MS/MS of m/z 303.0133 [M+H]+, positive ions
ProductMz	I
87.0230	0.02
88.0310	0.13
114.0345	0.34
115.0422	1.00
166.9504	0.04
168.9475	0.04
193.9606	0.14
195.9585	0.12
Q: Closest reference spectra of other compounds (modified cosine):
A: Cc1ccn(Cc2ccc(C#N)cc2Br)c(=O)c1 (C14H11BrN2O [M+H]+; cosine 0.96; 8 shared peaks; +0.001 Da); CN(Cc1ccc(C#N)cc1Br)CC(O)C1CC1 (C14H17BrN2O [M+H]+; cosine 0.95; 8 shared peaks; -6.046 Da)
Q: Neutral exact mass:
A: 302.0055
Q: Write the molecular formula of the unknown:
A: C14H11BrN2O
Q: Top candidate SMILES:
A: Cc1cccn(Cc2ccc(C#N)cc2Br)c1=O
Q: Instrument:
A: Bruker timsTOF Pro 2
Q: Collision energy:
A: 60 eV
Q: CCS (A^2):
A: 159.2
